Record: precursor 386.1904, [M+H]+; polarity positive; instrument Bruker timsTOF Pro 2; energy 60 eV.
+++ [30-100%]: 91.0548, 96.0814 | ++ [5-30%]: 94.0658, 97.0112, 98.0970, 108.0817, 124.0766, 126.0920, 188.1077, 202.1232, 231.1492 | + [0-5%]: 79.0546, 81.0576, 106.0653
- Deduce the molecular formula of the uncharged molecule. C21H27N3O2S
- Compound: N-benzyl-1-({methyl[(thiophen-3-yl)methyl]carbamoyl}methyl)piperidine-4-carboxamide
- Proposed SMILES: CN(Cc1ccsc1)C(=O)CN1CCC(C(=O)NCc2ccccc2)CC1
